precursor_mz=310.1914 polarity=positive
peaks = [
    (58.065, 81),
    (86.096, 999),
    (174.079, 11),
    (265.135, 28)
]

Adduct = [M+H]+
Neutral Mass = 309.1841
Formula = C19H23N3O
Diagnostic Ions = 58.065 = dimethyliminium
Rdbe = 10
Class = Indazoles
Groups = tertiary amine; benzene ring; pyrazole
Smiles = CN(C)CCCOc1nn(Cc2ccccc2)c2ccccc12
Name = Benzydamine
Instrument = Orbitrap ID-X
Collision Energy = 30% (normalized)
